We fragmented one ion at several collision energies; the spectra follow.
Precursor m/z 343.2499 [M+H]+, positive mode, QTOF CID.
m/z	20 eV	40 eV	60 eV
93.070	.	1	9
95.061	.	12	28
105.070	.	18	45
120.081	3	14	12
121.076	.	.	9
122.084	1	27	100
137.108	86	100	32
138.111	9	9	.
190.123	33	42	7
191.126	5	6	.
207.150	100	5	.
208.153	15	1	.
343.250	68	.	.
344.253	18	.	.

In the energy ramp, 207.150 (C12H19N2O+) starts as the base peak and 122.084 (C7H10N2+) ends as it.
FRAGMENTS	207.150 C12H19N2O+, 190.123 C12H16NO+, 137.108 C8H13N2+, 122.084 C7H10N2+, 120.081 C8H10N+, 105.070 C8H9+, 95.061 C5H7N2+
FORMULA	C20H30N4O
SMILES	CC(C)(C)c1n[nH]cc1CNCc1ccccc1CN1CCOCC1
NAME	[(3-tert-butyl-1H-pyrazol-4-yl)methyl]({2-[(morpholin-4-yl)methyl]phenyl}methyl)amine
